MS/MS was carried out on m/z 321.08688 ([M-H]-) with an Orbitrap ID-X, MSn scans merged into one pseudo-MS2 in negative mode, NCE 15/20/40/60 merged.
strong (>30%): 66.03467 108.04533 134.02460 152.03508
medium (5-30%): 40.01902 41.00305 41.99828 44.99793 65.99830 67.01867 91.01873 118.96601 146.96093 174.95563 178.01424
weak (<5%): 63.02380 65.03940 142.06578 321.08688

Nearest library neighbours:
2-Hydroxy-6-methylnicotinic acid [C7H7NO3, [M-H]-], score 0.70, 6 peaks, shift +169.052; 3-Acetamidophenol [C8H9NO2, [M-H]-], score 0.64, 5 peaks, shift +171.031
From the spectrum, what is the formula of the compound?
C18H14N2O4
What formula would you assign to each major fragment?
178.01424 C8H4NO4-; 152.03508 C7H6NO3-; 134.02460 C7H4NO2-; 108.04533 C6H6NO-; 91.01873 C6H3O-; 65.03940 C5H5-; 44.99793 CHO2-; 41.99828 CNO-
Any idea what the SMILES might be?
O=C(Nc1cc(O)cc(C(=O)O)c1)Nc1ccc2ccccc2c1
Exam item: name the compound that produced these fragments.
FzM1.8
